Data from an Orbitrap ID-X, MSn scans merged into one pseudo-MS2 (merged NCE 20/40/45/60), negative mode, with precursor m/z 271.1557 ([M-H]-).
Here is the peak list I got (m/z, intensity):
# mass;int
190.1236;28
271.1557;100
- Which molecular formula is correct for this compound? C15H20N4O
- Note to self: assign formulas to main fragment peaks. 190.1236 C12H16NO-
- Functional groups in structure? amide; benzene ring
- Proposed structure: CN(Cc1ncn[nH]1)C(=O)c1ccccc1C(C)(C)C
